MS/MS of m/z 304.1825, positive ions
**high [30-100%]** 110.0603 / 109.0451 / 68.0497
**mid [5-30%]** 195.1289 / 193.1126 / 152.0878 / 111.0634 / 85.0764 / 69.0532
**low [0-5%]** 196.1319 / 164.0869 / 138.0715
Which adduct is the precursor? [M+H]+. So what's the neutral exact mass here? 303.1747. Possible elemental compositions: C17H22FN3O (+1.8 ppm), C20H21N3 (+5.5 ppm), C17H25N3S (-5.6 ppm); 16 CHNOPSFCl formulas within 10 ppm. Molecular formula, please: C17H22FN3O. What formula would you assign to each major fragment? 195.1289 C11H16FN2+; 110.0603 C6H8NO+; 109.0451 C7H6F+; 85.0764 C4H9N2+; 68.0497 C4H6N+. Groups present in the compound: tertiary amine, benzene ring, piperazine, aryl fluoride. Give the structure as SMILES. Cc1noc(C)c1CN1CCN(Cc2ccccc2F)CC1. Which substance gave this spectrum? 1-[(3,5-dimethyl-1,2-oxazol-4-yl)methyl]-4-[(2-fluorophenyl)methyl]piperazine. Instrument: Bruker timsTOF Pro 2. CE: 40 eV. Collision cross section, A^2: 175.2.
